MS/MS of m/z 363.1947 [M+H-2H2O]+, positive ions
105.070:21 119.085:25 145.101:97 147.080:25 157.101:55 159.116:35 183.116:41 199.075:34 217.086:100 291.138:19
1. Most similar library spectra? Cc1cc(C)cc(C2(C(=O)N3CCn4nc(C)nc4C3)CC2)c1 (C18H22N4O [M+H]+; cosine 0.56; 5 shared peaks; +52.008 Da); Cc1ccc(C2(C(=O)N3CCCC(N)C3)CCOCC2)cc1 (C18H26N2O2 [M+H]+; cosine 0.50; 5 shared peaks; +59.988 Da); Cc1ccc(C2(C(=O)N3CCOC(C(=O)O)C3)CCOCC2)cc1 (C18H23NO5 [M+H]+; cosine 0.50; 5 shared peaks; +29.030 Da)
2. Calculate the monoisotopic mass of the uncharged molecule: 398.2093
3. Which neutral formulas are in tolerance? C10H24F6N10 (-1.0 ppm), C24H30O5 (-1.9 ppm), C18H36Cl2N2O3 (-4.4 ppm); 41 CHNOPSFCl formulas within 5 ppm
4. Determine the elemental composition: C24H30O5
5. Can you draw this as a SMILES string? CC#CCC(C)C(O)C=CC1C(O)CC2Oc3c(CCCC(=O)O)cccc3C21
6. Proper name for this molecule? beraprost
7. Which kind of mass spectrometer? Orbitrap ID-X
8. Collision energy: NCE 30
